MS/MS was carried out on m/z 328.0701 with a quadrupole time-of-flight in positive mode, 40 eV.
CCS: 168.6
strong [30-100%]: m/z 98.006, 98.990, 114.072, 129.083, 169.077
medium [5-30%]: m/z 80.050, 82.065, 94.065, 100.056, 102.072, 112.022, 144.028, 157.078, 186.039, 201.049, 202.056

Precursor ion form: [M+H]+
Formula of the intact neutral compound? C12H14FN5OS2
Predicted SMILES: O=C(NCC1CC(F)CN1Cc1nccs1)c1cnns1
